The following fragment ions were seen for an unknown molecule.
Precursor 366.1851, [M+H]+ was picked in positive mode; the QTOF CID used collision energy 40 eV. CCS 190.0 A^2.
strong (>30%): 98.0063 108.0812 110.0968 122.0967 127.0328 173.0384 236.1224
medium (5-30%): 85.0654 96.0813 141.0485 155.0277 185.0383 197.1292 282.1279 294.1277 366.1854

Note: [M+H]+ assumed; M = 366.1851 - 1.0073 = 365.1778 Da.
Q: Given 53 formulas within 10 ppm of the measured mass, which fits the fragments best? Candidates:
C18H27N3O3S +1.4 ppm, 100%
C17H29ClFNO4 +2.5 ppm, 85%
C12H28N7O2PS +4.2 ppm, 100%
C11H24FN9O2S +5.6 ppm, 100%
Rather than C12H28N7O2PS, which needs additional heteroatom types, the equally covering C18H27N3O3S is selected (+1.4 ppm, RDBE 7).
Fragments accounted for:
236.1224 C12H18N3S+, loss of C6H10O3
127.0328 C5H7N2S+, loss of C13H21NO3
110.0968 C7H12N+, loss of C11H16N2O3S
108.0812 C7H10N+, loss of C11H18N2O3S
98.0063 C4H4NS+, loss of C14H24N2O3
Output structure O=C(COC1CCOCC1)N(Cc1nccs1)C1CC12CCNCC2, formula C18H27N3O3S.
